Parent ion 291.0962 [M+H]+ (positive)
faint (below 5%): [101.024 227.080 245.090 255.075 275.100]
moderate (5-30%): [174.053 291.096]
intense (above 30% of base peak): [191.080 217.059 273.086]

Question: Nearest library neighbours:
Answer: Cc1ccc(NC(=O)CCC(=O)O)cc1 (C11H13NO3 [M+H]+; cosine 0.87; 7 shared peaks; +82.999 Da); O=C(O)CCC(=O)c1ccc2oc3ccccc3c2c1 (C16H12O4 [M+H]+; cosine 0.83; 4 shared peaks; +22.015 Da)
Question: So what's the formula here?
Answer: C12H13F3N2O3
Question: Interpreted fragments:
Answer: 273.086 C12H12F3N2O2+, 217.059 C9H8F3N2O+, 191.080 C8H10F3N2+, 174.053 C8H7F3N+
Question: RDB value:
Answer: 6
Question: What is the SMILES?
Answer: CC(C(=O)O)C(=O)Nc1cccc(NCC(F)(F)F)c1
Question: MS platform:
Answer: Bruker timsTOF Pro 2
Question: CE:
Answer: 20 eV
Question: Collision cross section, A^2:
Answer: 162.7
